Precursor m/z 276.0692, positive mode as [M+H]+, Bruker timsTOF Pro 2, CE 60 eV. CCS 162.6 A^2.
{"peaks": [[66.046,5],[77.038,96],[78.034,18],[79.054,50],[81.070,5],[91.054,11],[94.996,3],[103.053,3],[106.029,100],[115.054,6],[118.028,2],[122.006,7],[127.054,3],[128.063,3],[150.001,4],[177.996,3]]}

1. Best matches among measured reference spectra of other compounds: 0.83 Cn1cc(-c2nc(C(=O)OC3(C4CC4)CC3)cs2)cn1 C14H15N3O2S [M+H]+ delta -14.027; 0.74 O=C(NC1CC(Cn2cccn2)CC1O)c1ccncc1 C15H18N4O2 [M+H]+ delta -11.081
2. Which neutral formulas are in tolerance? C14H13NO3S (+1.1 ppm), C10H12F2N3O2P (-5.8 ppm), C8H15F2NO5S (-7.2 ppm), C14H10FNO4 (+9.2 ppm); 35 CHNOPSFCl formulas within 10 ppm
3. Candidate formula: C14H13NO3S
4. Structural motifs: ester; furan; thiazole
5. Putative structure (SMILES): O=C(OC1(C2CC2)CC1)c1csc(-c2ccco2)n1
